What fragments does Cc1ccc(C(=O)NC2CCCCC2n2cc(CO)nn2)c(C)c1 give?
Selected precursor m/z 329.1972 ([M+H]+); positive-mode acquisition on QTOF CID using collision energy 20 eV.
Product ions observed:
98.0963 2
133.0651 100
134.0966 5
230.1544 4
240.1749 5
255.1861 7
283.1804 6
329.1971 6
CCS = 182.3
